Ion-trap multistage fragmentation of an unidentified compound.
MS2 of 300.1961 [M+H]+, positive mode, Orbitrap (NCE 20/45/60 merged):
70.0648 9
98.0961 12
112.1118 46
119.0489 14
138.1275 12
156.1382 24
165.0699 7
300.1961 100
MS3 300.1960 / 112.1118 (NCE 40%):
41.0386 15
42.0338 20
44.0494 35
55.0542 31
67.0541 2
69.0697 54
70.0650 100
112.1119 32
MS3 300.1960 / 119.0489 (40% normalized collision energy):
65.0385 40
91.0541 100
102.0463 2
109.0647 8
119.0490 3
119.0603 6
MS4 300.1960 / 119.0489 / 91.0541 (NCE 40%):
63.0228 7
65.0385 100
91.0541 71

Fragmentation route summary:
C19H26NO2+, minus C12H12O2 gives C7H14N+
Question: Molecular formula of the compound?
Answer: C19H25NO2
Question: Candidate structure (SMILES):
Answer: CC1CCN(CC(O)COc2ccc3ccccc3c2)CC1
